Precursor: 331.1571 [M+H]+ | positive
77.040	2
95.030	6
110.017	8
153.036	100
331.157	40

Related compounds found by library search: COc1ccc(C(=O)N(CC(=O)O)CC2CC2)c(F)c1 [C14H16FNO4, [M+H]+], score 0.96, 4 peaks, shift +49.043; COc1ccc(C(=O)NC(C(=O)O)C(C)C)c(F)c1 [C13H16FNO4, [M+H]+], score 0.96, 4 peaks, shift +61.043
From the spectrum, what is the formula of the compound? C17H19FN4O2
Exercise: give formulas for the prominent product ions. 153.036 C8H6FO2+; 95.030 C6H4F+
Canonical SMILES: COc1ccc(C(=O)N2CCC(Nc3cccnn3)CC2)c(F)c1
Instrument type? Bruker timsTOF Pro 2
Which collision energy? 20/40/60 eV combined
Collision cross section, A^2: 173.9
